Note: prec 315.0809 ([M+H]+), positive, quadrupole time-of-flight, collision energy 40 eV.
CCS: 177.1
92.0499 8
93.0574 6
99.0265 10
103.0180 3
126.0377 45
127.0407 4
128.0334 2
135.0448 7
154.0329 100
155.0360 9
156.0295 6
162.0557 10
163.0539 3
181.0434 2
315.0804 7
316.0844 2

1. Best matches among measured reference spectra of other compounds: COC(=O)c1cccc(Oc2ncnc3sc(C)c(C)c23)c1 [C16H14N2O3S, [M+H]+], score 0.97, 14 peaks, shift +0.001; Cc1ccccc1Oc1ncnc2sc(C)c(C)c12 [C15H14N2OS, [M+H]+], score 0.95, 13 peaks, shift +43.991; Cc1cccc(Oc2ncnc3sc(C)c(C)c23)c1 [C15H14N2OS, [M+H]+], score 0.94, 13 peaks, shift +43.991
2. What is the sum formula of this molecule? C16H14N2O3S
3. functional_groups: ester, methoxy, benzene ring, thiophene, pyrimidine
4. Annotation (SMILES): COC(=O)c1ccc(Oc2ncnc3sc(C)c(C)c23)cc1
5. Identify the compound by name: methyl 4-({5,6-dimethylthieno[2,3-d]pyrimidin-4-yl}oxy)benzoate
